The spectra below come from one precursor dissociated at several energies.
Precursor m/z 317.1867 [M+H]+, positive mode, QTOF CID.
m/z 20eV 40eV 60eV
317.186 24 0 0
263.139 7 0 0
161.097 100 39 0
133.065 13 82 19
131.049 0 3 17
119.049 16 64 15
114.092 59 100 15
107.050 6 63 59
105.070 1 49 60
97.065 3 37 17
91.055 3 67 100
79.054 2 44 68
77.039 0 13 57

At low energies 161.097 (C11H13O+) dominates the spectrum; 91.055 (C7H7+) does so at high energies.
1. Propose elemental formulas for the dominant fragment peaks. 161.097 C11H13O+, 133.065 C9H9O+, 131.049 C9H7O+, 119.049 C8H7O+, 114.092 C6H12NO+, 107.050 C7H7O+, 105.070 C8H9+, 97.065 C6H9O+
2. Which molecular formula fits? C18H24N2O3
3. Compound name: 1-[(2-cyclobutoxyphenyl)methyl]-3-{7-oxabicyclo[2.2.1]heptan-2-yl}urea
4. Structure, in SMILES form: O=C(NCc1ccccc1OC1CCC1)NC1CC2CCC1O2
